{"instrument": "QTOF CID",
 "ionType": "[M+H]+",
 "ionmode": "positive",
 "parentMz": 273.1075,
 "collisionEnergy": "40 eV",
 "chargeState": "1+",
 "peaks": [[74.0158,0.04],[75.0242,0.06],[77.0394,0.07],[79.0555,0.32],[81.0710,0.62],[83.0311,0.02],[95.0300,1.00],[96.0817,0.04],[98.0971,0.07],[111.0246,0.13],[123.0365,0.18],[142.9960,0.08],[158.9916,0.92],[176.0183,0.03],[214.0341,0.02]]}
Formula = C12H17FN2O2S
Groups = primary amine, sulfonamide, benzene ring, aryl fluoride
Smiles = NCC1CCCC1NS(=O)(=O)c1ccccc1F
